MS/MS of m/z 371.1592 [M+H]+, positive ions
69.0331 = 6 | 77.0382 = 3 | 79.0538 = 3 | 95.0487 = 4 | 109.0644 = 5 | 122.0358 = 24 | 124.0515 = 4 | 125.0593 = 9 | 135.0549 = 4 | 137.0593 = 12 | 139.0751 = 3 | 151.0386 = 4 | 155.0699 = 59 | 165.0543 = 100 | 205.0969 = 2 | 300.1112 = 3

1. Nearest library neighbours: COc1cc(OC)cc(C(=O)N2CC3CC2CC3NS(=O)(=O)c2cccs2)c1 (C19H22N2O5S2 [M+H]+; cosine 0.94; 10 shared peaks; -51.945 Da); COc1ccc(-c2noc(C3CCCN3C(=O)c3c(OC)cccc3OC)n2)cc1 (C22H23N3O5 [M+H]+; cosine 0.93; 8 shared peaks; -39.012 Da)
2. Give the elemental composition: C20H22N2O5
3. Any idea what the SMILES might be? COc1cc(OC)cc(C(=O)Nc2ccc(N3CCCC3=O)c(OC)c2)c1
4. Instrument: Orbitrap ID-X
5. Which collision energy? NCE 60%
